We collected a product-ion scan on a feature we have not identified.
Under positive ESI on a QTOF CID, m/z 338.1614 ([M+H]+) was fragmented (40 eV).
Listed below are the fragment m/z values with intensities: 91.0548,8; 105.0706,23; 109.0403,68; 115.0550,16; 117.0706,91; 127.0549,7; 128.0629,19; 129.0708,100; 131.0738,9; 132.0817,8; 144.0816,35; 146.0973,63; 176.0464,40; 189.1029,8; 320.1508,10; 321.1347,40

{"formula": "C18H19N5O2", "smiles": "Cn1ccc(-c2cc(C(=O)NCC3Cc4ccccc4CN3)no2)n1"}
